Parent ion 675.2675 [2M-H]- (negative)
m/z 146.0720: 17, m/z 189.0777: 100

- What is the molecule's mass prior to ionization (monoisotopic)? 338.1379
- Molecular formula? C18H18N4O3
- What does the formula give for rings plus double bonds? 12
- Putative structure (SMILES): Cc1cc2ncc(C(=O)NCC(C(=O)O)c3ccccc3)c(C)n2n1
- Instrument: Bruker timsTOF Pro 2
- CE: 60 eV
- Collision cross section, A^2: 254.9
